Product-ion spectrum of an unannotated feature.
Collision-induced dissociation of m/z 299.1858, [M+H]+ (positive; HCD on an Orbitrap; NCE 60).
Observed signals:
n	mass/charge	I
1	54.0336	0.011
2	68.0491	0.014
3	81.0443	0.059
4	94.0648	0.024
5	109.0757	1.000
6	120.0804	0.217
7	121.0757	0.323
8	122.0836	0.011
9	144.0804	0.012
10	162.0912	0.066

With [M+H]+ as the ion type, we get M = 299.1858 - 1.0073 = 298.1785.
Filtering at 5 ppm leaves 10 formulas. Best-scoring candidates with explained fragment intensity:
C17H30S2 -1.2 ppm, 0%
C12H22F4N4 +1.6 ppm, 1%
C10H19FN10 +2.4 ppm, 96%
C17H22N4O -2.8 ppm, 100%
C9H24ClFN8 -3.8 ppm, 4%
Peak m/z 162.0912 is consistent with C10H12NO+, a subformula of C17H22N4O but not of C10H19FN10.
best_formula=C17H22N4O ppm_error=-2.8 rdbe=9
What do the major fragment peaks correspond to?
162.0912 C10H12NO+, loss of C7H11N3
121.0757 C7H9N2+, loss of C10H14N2O
120.0804 C8H10N+, loss of C9H13N3O
109.0757 C6H9N2+, loss of C11H14N2O
81.0443 C4H5N2+, loss of C13H18N2O
Fragment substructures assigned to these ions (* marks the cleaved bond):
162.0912 *C(C)c1cccc(NC(C)=O)c1
121.0757 *Cc1cnc2n1CCC2
109.0757 *c1cnc2n1CCC2
Everything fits c1(C(C)NCc2cnc3n2CCC3)cccc(NC(C)=O)c1, a C17H22N4O molecule.
Mirror-image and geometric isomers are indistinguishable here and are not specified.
